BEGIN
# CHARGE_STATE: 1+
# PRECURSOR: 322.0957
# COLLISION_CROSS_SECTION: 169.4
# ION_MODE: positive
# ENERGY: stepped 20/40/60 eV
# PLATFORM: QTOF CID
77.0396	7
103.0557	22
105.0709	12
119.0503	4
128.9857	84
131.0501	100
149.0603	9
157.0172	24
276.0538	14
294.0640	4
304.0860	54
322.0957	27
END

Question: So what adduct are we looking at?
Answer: [M+H]+
Question: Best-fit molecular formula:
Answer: C15H16ClN3O3
Question: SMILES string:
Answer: CCn1ncc(Cl)c1C(=O)NCCc1ccc(C(=O)O)cc1
